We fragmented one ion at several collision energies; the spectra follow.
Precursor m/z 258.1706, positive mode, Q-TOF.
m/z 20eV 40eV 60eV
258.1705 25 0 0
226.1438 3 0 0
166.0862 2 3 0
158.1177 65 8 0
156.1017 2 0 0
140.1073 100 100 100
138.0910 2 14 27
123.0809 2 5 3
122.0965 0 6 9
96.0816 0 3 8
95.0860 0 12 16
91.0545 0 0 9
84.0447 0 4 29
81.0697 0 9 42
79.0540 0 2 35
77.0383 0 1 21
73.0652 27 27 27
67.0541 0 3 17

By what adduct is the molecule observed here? [M+H]+. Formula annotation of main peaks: 158.1177 C8H16NO2+; 140.1073 C8H14NO+; 138.0910 C8H12NO+; 95.0860 C7H11+; 84.0447 C4H6NO+; 81.0697 C6H9+; 79.0540 C6H7+; 77.0383 C6H5+. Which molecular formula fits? C13H23NO4. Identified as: 3-[1-(2-methoxybutanoyl)piperidin-2-yl]propanoic acid. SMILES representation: CCC(OC)C(=O)N1CCCCC1CCC(=O)O.
